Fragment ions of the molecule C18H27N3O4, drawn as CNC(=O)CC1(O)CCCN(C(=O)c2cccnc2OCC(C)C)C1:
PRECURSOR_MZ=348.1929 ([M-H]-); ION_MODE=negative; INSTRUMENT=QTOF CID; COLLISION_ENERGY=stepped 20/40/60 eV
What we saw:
strong (>30%): 201.0662 [C11H9N2O2-] 275.1408 [C15H19N2O3-]
medium (5-30%): 72.0453 [C3H6NO-] 133.0405 [C7H5N2O-] 145.0387
weak (<5%): 348.1950 [C18H26N3O4-]
Collision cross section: 185.2
